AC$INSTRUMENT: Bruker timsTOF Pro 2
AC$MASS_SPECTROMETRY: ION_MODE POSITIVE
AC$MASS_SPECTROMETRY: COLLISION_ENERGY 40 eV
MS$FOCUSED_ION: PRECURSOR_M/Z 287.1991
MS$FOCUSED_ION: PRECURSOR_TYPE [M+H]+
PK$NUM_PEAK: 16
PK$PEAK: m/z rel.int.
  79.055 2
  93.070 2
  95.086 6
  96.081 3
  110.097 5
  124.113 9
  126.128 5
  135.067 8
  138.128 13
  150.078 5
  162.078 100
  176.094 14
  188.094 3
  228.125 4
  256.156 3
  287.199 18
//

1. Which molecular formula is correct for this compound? C15H22N6
2. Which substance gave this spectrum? 7-methyl-2-{2-methyl-[1,2,4]triazolo[1,5-b]pyridazin-6-yl}-2,7-diazaspiro[4.5]decane
3. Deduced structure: Cc1nc2ccc(N3CCC4(CCCN(C)C4)C3)nn2n1
